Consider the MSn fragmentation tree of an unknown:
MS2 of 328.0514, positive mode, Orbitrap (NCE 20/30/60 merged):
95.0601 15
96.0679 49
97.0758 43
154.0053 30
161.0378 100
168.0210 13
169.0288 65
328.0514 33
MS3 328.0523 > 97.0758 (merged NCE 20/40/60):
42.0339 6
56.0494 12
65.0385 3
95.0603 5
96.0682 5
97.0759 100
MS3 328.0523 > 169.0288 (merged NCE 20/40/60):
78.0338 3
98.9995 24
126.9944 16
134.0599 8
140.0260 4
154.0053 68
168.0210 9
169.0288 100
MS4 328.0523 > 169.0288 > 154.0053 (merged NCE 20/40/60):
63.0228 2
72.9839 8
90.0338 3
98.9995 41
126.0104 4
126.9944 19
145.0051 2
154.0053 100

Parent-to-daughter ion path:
C13H15ClN3O3S+ -(C8H6ClNO3S)-> C5H9N2+
Determine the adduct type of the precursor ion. [M+H]+
Formula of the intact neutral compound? C13H14ClN3O3S
Assigned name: 6-chloro-4-[(3,5-dimethyl-1H-pyrazol-4-yl)sulfonyl]-3,4-dihydro-2H-1,4-benzoxazine
SMILES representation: C1COc2ccc(Cl)cc2N1S(=O)(=O)c1c(C)n[nH]c1C
